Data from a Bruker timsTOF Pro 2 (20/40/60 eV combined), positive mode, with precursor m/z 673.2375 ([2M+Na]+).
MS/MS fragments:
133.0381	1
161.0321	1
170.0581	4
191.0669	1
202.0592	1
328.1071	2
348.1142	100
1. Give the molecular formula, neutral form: C15H17F2N3O3
2. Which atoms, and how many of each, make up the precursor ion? C30H34F4N6NaO6+
3. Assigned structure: Cc1cc(NC(=O)CN(C)Cc2ccccc2OC(F)F)no1
